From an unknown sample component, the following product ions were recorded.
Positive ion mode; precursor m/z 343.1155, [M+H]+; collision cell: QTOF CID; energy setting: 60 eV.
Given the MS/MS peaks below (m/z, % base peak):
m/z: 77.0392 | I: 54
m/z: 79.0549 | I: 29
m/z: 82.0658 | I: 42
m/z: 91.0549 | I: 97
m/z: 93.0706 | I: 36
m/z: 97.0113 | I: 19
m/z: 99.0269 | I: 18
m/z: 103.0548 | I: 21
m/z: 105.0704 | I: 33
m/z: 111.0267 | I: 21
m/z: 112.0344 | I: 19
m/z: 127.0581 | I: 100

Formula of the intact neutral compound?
C15H22N2O3S2
Please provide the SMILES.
Cc1noc(C)c1CCNS(=O)(=O)c1ccc(C(C)(C)C)s1
